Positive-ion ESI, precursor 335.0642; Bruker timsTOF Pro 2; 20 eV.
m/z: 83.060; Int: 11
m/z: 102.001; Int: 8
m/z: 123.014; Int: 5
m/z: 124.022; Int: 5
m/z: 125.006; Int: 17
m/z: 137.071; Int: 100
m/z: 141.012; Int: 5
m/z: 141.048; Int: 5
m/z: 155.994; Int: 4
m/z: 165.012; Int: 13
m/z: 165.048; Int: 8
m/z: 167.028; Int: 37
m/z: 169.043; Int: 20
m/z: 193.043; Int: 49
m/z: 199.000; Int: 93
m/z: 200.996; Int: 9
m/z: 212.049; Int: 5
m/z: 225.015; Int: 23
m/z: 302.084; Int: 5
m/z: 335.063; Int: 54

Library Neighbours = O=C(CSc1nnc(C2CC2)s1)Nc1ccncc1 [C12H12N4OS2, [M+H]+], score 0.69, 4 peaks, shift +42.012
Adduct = [M+H]+
Candidate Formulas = C8H20Cl2N6S2 (+0.4 ppm), C11H12F6N2OS (-1.6 ppm), C14H14N4O2S2 (+3.3 ppm), C17H16FO2PS (-7.0 ppm), C24H8F2 (-7.4 ppm); 113 CHNOPSFCl formulas within 10 ppm
Formula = C14H14N4O2S2
Fragments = 199.000 C7H7N2OS2+; 167.028 C7H7N2OS+; 137.071 C7H9N2O+
Groups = thioether; thiophene
Smiles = Cc1ccsc1-c1nnc(SC(C)c2nc(C3CC3)no2)o1
